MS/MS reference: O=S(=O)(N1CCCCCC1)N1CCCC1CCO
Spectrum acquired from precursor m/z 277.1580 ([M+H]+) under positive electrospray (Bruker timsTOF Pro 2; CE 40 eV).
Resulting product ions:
High, 30-100%: 98.097 [C6H12N+] 150.023 [C4H8NO3S+] 162.059 [C6H12NO2S+] | Mid, 5-30%: 70.066 [C4H8N+] 191.086 [C7H15N2O2S+] 134.028 [C4H8NO2S+] 100.113 [C6H14N+] 96.082 [C6H10N+]
Ion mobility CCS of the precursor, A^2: 157.6
